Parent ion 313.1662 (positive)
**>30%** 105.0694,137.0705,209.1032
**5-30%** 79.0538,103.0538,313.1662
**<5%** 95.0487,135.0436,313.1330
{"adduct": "[M+H]+", "neutral_mass": "312.1586", "candidate_formulas": "C17H20N4O2 (+1.0 ppm), C17H28OS2 (+2.5 ppm), C9H24N6O4S (+3.0 ppm); 15 CHNOPSFCl formulas within 5 ppm", "formula": "C17H20N4O2", "smiles": "CC(NC(=O)c1cc(N2CCOCC2)ncn1)c1ccccc1", "name": "6-morpholino-N-(1-phenylethyl)pyrimidine-4-carboxamide", "instrument": "Orbitrap ID-X", "collision_energy": "NCE 20/30/60 merged"}
